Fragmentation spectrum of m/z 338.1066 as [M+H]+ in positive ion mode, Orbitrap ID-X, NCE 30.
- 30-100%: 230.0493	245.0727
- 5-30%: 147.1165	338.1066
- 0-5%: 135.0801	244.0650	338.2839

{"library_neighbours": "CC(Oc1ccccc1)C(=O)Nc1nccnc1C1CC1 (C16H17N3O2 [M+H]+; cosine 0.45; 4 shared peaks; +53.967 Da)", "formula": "C17H15N5OS", "precursor_ion": "C17H16N5OS+", "smiles": "n1c(C(CC)Oc2ccccc2)sc2nnc(-c3cccnc3)n12"}
